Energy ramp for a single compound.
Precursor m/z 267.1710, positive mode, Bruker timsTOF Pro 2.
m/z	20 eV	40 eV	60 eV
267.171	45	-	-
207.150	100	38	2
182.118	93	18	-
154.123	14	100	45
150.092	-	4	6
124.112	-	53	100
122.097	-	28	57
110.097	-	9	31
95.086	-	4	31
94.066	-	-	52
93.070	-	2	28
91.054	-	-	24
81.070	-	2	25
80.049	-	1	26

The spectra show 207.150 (C12H19N2O+) as the strongest signal at low energy, with 124.112 (C8H14N+) taking its place at high energy.
Adduct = [M+H]+
Fragments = 207.150 C12H19N2O+; 182.118 C10H16NO2+; 154.123 C9H16NO+; 124.112 C8H14N+; 122.097 C8H12N+; 110.097 C7H12N+; 95.086 C7H11+; 94.066 C6H8N+
Formula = C14H22N2O3
Name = methyl 2-[(cyclopropylcarbamoyl)methyl]-octahydrocyclopenta[c]pyrrole-1-carboxylate
Smiles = COC(=O)C1C2CCCC2CN1CC(=O)NC1CC1
